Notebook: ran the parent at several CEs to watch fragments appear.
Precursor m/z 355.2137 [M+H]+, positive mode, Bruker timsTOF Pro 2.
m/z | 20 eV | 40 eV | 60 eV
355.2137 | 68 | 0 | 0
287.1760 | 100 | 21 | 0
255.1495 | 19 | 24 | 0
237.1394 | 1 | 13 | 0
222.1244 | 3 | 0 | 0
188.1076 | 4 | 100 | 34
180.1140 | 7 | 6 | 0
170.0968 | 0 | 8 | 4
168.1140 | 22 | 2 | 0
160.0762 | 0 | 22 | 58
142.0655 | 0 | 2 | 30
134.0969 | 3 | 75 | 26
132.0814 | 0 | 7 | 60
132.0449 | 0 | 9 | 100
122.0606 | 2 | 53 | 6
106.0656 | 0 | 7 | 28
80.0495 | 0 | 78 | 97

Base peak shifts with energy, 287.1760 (C17H23N2O2+) first, then 132.0449 (C8H6NO+) at the top of the ramp.
FRAGMENTS	287.1760 C17H23N2O2+, 255.1495 C16H19N2O+, 237.1394 C16H17N2+, 188.1076 C12H14NO+, 168.1140 C8H14N3O+, 160.0762 C10H10NO+, 142.0655 C10H8N+, 134.0969 C9H12N+
FORMULA	C20H26N4O2
SMILES	COC1CC(c2ncc[nH]2)N(CCC(=O)N2CCCc3ccccc32)C1
